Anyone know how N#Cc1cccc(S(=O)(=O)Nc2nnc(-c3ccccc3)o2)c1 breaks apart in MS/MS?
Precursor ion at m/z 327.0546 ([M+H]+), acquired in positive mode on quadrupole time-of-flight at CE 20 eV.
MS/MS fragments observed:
102.0344 (12)
118.0531 (2)
130.0416 (3)
161.0591 (100)
165.9967 (17)
327.0555 (43)
CCS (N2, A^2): 178.2
